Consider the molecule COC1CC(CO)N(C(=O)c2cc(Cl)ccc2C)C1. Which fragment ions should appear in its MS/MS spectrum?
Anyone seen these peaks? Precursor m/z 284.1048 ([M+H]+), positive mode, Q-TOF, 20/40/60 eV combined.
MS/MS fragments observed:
82.065 3 C5H8N+
89.039 13 C7H5+
90.046 5 C7H6+
99.000 9
114.091 21 C6H12NO+
125.016 85 C7H6Cl+
153.010 100 C8H6ClO+
266.095 8 C14H17ClNO2+
284.105 19 C14H19ClNO3+
